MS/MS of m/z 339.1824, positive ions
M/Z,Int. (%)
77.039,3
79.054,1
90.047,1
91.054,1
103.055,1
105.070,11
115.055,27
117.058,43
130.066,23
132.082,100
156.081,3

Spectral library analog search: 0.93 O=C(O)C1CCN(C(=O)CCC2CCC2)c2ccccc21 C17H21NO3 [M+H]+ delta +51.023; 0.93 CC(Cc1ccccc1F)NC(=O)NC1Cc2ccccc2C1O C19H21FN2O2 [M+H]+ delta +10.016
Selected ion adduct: [M+H]+
Anyone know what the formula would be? C19H22N4O2
Fragment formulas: 156.081 C11H10N+; 132.082 C9H10N+; 130.066 C9H8N+; 117.058 C8H7N+; 115.055 C9H7+; 105.070 C8H9+
Best-matching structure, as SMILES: c1cccc2c1N(C(C)=O)CCC2NC(=O)CCC1(CCC#C)N=N1
Assigned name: N-(1-acetyl-1,2,3,4-tetrahydroquinolin-4-yl)-3-[3-(but-3-yn-1-yl)-3H-diazirin-3-yl]propanamide
MS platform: Bruker timsTOF Pro 2
Which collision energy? 60 eV
CCS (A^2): 173.5
